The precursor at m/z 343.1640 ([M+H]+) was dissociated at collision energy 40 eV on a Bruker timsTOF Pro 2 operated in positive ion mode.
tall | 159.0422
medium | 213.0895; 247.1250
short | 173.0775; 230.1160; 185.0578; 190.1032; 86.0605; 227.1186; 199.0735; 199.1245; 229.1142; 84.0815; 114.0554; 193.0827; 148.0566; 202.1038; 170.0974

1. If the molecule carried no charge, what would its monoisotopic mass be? 342.1555
2. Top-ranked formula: C17H21F3N2O2
3. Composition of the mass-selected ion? C17H22F3N2O2+
4. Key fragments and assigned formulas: 230.1160 C12H15F3N+, 213.0895 C12H12F3+, 185.0578 C10H8F3+, 159.0422 C8H6F3+, 86.0605 C4H8NO+
5. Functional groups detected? amide, benzene ring, trifluoromethyl
6. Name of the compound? N-{[({1-[3-(trifluoromethyl)phenyl]cyclobutyl}methyl)carbamoyl]methyl}propanamide
7. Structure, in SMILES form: CCC(=O)NCC(=O)NCC1(c2cccc(C(F)(F)F)c2)CCC1
